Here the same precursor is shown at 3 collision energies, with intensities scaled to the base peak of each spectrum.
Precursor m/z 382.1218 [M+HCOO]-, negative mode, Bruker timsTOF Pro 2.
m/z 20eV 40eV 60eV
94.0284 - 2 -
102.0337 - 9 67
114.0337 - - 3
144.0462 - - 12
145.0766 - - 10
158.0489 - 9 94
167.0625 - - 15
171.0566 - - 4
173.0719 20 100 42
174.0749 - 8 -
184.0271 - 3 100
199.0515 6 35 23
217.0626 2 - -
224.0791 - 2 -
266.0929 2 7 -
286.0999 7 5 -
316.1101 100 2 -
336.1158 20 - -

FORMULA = C16H17F2N3O3
SMILES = c12ccccc1c(=O)n(C)nc2CC(=O)N1CC(F)(F)CC1CO
